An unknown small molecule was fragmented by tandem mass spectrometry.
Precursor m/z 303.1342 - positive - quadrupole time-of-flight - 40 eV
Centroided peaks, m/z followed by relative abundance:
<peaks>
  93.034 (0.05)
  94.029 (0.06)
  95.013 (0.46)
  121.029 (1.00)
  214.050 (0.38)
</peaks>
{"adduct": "[M+H]+", "formula": "C16H18N2O4", "smiles": "CCC(CO)NC(=O)c1ccc(NC(=O)c2ccco2)cc1"}
